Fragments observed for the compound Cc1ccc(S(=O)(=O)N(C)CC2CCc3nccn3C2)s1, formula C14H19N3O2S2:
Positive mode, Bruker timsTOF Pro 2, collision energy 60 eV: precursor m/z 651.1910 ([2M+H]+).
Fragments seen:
82.052 7 C4H6N2+
84.082 7 C5H10N+
121.076 15 C7H9N2+
150.104 4 C8H12N3+
160.974 4 C5H5O2S2+
326.098 100 C14H20N3O2S2+
CCS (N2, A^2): 240.9
